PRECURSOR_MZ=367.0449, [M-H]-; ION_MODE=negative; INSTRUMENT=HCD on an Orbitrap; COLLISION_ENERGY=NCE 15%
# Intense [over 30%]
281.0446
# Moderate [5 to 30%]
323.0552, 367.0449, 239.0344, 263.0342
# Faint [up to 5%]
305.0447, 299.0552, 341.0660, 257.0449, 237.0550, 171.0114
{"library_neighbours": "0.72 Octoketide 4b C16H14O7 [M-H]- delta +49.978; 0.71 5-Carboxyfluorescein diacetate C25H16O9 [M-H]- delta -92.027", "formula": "C19H12O8", "precursor_ion": "C19H11O8-", "fragments": "323.0552 C18H11O6-; 281.0446 C16H9O5-; 239.0344 C14H7O4-", "class": "Anthracenecarboxylic acids and derivatives", "groups": "carboxylic acid; ester; ketone; benzene ring", "smiles": "CC(=O)Oc1cccc2c1C(=O)c1c(OC(C)=O)cc(C(=O)O)cc1C2=O", "name": "Diacerein"}
